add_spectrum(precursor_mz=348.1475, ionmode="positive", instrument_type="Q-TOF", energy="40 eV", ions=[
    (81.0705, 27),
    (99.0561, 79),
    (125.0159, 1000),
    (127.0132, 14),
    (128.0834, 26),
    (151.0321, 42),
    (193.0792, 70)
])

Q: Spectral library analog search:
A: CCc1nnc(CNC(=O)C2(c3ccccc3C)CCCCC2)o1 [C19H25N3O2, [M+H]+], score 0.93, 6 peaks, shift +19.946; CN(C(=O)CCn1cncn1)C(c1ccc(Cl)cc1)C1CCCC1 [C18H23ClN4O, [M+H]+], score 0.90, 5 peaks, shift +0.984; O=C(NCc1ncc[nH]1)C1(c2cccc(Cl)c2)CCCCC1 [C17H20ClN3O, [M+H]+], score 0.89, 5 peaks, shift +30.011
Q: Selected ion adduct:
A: [M+H]+
Q: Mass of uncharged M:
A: 347.1401
Q: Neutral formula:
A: C18H22ClN3O2
Q: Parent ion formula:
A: C18H23ClN3O2+
Q: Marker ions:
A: 125.0159 = chlorobenzyl
Q: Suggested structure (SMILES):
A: C1CCCCC1(C(=O)NCc1nnc(CC)o1)c1ccc(Cl)cc1
Q: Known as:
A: 1-(4-chlorophenyl)-N-[(5-ethyl-1,3,4-oxadiazol-2-yl)methyl]cyclohexane-1-carboxamide
